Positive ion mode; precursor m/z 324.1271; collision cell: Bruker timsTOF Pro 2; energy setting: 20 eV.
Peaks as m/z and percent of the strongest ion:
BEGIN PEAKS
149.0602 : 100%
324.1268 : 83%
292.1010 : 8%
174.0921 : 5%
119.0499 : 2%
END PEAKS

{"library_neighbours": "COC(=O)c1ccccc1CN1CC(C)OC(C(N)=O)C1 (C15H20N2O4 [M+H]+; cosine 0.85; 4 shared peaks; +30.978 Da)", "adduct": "[M+H]+", "formula": "C16H21NO4S", "fragments": "292.1010 C15H18NO3S+; 174.0921 C11H12NO+; 149.0602 C9H9O2+", "smiles": "COC(=O)c1ccccc1CN(C1CC1)C1CCS(=O)(=O)C1"}
